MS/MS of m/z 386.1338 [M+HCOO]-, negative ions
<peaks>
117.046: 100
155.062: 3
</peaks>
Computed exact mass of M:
341.1351
Give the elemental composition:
C16H18F3N3O2
Note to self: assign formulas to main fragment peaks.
117.046 C7H5N2-
Identify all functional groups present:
amide, alcohol, benzene ring, piperidine, imidazole, trifluoromethyl
Annotated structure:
FC(F)(F)C1(O)CCN(C(=O)C(C)n2cnc3ccccc32)CC1
Instrument:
Bruker timsTOF Pro 2
Collision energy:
60 eV
Collision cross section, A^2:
181.9
